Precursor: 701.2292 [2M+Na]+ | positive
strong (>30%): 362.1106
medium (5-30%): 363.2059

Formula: C16H16F3N3O2
Instrument: Bruker timsTOF Pro 2
Collision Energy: 20/40/60 eV combined
Ccs: 257.0
